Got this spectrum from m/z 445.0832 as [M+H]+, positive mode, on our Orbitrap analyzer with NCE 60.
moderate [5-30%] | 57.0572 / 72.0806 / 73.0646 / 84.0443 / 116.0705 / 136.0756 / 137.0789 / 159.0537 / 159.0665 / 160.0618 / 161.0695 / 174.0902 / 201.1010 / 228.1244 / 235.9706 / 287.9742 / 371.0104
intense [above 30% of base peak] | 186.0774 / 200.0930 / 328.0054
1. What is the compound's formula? C15H21IN6O2
2. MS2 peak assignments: 328.0054 C10H11IN5+, 287.9742 C7H7IN5+, 200.0930 C10H10N5+, 116.0705 C5H10NO2+, 72.0806 C4H10N+
3. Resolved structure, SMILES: COC(=O)NC(C)CNc1nccc(-c2cn(C(C)C)nc2I)n1
